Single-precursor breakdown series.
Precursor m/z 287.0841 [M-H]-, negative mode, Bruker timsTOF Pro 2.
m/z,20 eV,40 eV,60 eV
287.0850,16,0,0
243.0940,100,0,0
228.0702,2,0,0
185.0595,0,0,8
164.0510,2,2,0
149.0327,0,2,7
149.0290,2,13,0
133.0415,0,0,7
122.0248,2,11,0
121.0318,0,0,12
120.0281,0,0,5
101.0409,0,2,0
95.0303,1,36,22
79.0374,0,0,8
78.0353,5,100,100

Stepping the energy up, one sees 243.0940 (C14H12FN2O-) lose its lead to 78.0353 (C5H4N-).
What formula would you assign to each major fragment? 243.0940 C14H12FN2O-; 149.0290 C8H4FNO-; 122.0248 C6H4NO2-; 95.0303 C6H4F-; 78.0353 C5H4N-. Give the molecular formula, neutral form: C15H13FN2O3. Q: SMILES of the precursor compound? c1c(C(=O)NC(C)c2ccc(F)cc2)ccnc1C(=O)O.
